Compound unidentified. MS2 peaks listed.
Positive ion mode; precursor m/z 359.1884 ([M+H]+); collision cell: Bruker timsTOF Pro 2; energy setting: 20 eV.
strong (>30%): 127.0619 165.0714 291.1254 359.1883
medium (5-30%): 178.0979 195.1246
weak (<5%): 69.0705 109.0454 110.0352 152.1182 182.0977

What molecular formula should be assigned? C19H23FN4O2
Structure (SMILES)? CC(C1CC1)n1cc(NC(=O)NC2CCCOc3cc(F)ccc32)cn1
